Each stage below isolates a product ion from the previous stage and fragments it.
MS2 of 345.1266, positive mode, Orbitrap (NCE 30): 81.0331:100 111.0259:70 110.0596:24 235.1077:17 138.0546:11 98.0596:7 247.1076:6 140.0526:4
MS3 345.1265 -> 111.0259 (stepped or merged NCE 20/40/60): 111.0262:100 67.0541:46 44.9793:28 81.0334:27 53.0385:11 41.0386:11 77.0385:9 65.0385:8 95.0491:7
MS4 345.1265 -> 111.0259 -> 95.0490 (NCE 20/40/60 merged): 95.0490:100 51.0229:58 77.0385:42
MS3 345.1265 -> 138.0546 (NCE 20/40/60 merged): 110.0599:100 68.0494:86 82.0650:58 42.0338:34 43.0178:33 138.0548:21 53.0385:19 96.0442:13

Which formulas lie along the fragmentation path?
C18H21N2O3S+ -(C12H14N2O3)-> C6H7S+
C18H21N2O3S+ -(C11H13NOS)-> C7H8NO2+
adduct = [M+H]+
formula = C18H20N2O3S
smiles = Cc1noc(C)c1CC(=O)N(CCc1cccs1)Cc1ccoc1
